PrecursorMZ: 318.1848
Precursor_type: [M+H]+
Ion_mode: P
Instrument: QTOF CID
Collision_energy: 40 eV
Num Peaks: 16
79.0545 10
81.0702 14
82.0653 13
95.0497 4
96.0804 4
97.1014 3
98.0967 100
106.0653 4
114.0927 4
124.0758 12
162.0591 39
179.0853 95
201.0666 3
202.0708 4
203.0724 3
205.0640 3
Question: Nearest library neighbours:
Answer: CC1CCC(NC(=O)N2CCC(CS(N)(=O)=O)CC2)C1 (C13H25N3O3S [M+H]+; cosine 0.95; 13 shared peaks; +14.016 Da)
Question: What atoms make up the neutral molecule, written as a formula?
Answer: C14H27N3O3S
Question: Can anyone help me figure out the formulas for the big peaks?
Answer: 162.0591 C6H12NO2S+; 124.0758 C7H10NO+; 98.0967 C6H12N+; 82.0653 C5H8N+; 81.0702 C6H9+
Question: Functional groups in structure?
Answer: sulfonamide; urea; piperidine
Question: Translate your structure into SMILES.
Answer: CC1CCC(CNC(=O)N2CCC(CS(N)(=O)=O)CC2)C1
